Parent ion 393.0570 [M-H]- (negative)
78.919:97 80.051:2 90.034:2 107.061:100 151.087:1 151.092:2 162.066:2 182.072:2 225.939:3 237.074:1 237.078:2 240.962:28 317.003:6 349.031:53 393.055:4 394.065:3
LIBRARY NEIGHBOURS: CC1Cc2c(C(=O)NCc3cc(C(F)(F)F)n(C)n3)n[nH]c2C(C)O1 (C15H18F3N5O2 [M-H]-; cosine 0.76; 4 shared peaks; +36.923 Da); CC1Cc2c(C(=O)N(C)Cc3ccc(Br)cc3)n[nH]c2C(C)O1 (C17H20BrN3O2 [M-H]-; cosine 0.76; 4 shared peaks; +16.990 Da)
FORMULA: C16H19BrN4O3
GROUPS: amide, methoxy, pyridine, pyrazole, aryl bromide
SMILES: COc1ncc(Br)cc1CNC(=O)c1n[nH]c2c1CC(C)OC2C
INSTRUMENT: Bruker timsTOF Pro 2
COLLISION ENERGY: 40 eV
CCS: 192.6
